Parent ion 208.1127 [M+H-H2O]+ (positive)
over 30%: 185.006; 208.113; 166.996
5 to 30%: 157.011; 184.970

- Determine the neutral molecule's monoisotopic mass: 225.1154
- Suggest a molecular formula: C15H15NO
- MS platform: Orbitrap ID-X
- CE: NCE 20%
